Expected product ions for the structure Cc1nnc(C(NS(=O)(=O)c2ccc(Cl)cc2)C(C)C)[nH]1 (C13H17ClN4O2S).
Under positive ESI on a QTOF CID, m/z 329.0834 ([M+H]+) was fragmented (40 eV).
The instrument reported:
|| m/z || I || Annotation ||
|| 96.056 || 31 || C4H6N3+ ||
|| 97.063 || 10 ||  ||
|| 110.072 || 15 ||  ||
|| 123.080 || 7 ||  ||
|| 138.103 || 100 || C7H12N3+ ||
